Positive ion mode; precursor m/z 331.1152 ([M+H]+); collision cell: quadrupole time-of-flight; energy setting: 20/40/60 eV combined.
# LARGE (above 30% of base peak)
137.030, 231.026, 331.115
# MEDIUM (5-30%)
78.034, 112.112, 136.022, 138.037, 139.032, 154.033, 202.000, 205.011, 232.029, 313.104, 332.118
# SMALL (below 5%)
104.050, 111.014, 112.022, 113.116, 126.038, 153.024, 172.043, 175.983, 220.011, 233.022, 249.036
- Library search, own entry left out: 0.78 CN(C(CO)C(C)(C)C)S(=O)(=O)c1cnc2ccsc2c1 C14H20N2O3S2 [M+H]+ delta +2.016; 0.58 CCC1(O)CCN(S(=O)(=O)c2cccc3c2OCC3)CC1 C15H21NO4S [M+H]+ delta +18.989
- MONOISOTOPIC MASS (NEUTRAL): 330.1072
- Predicted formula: C14H22N2O3S2
- Putative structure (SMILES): C(CO)Sc1ccc(S(=O)(=O)N(C)C2CCCCC2)cn1
- Give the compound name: N-cyclohexyl-6-[(2-hydroxyethyl)sulfanyl]-N-methylpyridine-3-sulfonamide
